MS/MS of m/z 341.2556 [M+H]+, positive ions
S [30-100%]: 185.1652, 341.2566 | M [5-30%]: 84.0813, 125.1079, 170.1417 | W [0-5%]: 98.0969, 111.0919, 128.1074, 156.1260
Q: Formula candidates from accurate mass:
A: C17H32N4O3 (+2.6 ppm), C12H33ClN8O (+5.1 ppm), C17H32F4N2 (-5.4 ppm), C22H32N2O (-9.2 ppm); 13 CHNOPSFCl formulas within 10 ppm
Q: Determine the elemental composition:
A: C17H32N4O3
Q: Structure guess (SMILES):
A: CC(=O)N1CCN(C(=O)C(C)N2CCN(CC(C)O)C(C)C2)CC1
Q: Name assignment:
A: 1-(4-acetylpiperazin-1-yl)-2-[4-(2-hydroxypropyl)-3-methylpiperazin-1-yl]propan-1-one
Q: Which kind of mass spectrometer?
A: Bruker timsTOF Pro 2
Q: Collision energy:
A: stepped 20/40/60 eV
Q: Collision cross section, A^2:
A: 174.2
